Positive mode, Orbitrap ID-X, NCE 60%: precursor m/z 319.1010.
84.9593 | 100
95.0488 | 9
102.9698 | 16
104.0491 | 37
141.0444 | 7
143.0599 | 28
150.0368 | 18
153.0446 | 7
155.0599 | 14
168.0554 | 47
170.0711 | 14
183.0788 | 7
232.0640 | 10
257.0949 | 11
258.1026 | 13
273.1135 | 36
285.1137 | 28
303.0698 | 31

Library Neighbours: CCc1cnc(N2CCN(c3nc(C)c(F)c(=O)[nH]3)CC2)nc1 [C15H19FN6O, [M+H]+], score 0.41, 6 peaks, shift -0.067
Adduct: [M+H]+
Candidate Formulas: C11H24Cl2N2O2S (+0.5 ppm), C18H14N4S (-0.6 ppm), C8H20FN4O4PS (+3.2 ppm); 33 CHNOPSFCl formulas within 5 ppm
Formula: C18H14N4S
Rdbe: 14
Groups: aniline nitrogen; nitrile; thioether; benzene ring; pyrimidine
Smiles: CSc1nc(-c2ccccc2)nc(Nc2ccccc2)c1C#N
